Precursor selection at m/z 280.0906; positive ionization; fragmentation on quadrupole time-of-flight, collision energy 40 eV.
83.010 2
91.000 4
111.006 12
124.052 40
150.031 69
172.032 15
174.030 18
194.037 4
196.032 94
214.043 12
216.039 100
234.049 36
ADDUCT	[M+H]+
CANDIDATE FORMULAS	C10H12F3N3O3 (+0.9 ppm), C5H16ClF2N7S (-4.0 ppm), C10H15F2N3O2S (-7.1 ppm); 30 CHNOPSFCl formulas within 10 ppm
FORMULA	C10H12F3N3O3
PRECURSOR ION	C10H13F3N3O3+
NEUTRAL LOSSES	C2H6O (ethanol) to 234.049
SMILES	CCOC(=O)c1cn(C)nc1NC(=O)CC(F)(F)F
